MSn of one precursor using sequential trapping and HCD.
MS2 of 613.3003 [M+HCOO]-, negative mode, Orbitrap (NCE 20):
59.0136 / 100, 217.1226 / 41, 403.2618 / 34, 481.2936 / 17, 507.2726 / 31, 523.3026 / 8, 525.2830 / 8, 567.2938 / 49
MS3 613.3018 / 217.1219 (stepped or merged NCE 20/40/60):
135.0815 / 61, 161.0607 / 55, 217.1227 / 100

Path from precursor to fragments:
C34H45O10-, minus C20H28O8 gives C14H17O2-
formula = C33H44O8
smiles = CC(=O)OC1CC2(C)C(CCC3C4(C)C=CC(=O)C(C)C4C(OC(C)=O)C(=O)C32C)C1=C(CCC=C(C)C)C(=O)O
name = helvolic acid
